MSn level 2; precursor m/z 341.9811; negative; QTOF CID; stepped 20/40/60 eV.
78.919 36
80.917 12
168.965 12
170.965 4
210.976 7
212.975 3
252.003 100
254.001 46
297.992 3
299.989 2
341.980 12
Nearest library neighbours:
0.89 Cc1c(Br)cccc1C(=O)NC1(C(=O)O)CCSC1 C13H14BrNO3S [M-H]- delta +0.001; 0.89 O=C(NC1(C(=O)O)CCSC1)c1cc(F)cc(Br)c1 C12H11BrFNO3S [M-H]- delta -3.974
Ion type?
[M-H]-
State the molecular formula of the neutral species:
C13H14BrNO3S
Assign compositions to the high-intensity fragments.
297.992 C12H13BrNOS-, 252.003 C11H11BrNO-, 168.965 C7H6Br-, 78.919 Br-
Double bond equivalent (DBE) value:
7
Best-matching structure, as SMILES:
Cc1cc(Br)ccc1C(=O)NC1(C(=O)O)CCSC1
